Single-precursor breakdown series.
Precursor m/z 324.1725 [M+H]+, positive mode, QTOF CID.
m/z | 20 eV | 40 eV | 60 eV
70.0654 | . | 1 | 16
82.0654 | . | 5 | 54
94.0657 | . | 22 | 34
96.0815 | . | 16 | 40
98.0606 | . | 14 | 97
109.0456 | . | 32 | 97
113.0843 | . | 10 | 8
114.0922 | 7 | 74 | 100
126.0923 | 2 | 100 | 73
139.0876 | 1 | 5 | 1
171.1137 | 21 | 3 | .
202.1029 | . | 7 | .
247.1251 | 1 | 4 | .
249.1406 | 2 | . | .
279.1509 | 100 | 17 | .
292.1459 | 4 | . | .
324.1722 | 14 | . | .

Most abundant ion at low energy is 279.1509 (C15H20FN2O2+); at high energy it is 114.0922 (C6H12NO+).
{"fragments": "279.1509 C15H20FN2O2+, 171.1137 C8H15N2O2+, 126.0923 C7H12NO+, 114.0922 C6H12NO+, 109.0456 C7H6F+, 98.0606 C5H8NO+, 96.0815 C6H10N+, 82.0654 C5H8N+", "formula": "C16H22FN3O3", "name": "1-({[(2-fluorophenyl)methyl]carbamoyl}methyl)-2-(methoxymethyl)pyrrolidine-2-carboxamide", "smiles": "COCC1(C(N)=O)CCCN1CC(=O)NCc1ccccc1F"}
